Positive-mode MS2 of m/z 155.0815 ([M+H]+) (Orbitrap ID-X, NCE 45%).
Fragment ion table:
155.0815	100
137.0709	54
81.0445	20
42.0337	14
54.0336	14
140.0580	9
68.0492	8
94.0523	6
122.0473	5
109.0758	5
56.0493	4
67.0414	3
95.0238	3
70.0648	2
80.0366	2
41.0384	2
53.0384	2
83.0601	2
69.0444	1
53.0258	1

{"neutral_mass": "154.0742", "precursor_ion": "C7H11N2O2+", "fragments": "140.0580 C6H8N2O2+; 137.0709 C7H9N2O+; 81.0445 C4H5N2+", "neutral_losses": "CH3 (a methyl radical) to 140.0580, H2O (water) to 137.0709, C3H6O2 (C3H6O2 (methyl acetate or propionic acid)) to 81.0445", "formula": "C7H10N2O2", "rdbe": "4", "groups": "carboxylic acid; pyrazole", "smiles": "CCc1cc(C(=O)O)nn1C"}
